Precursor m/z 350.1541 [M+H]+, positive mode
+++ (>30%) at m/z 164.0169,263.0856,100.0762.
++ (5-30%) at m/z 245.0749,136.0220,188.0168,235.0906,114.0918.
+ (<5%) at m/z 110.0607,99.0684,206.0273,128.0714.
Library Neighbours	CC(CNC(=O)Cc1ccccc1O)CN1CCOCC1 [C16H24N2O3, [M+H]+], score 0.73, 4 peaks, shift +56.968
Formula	C17H23N3O3S
Smiles	CN(CCN1CCOCC1)C(=O)CC1Sc2ccccc2NC1=O
Instrument	Bruker timsTOF Pro 2
Collision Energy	40 eV
Ccs	177.9
